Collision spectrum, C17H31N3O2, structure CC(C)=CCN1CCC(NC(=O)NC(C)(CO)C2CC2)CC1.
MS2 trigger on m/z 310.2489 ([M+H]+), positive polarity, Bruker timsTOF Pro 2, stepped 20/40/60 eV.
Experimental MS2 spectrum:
MZ        Intensity Annotation
310.2496  100       C17H32N3O2+
195.1498  35        C11H19N2O+
169.1708  22        C10H21N2+
84.0818   18        C5H10N+
152.1443  11        C10H18N+
127.0876  8         C6H11N2O+
101.1082  6         C5H13N2+
212.1764  4         C11H22N3O+
Ion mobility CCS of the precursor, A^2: 180.1
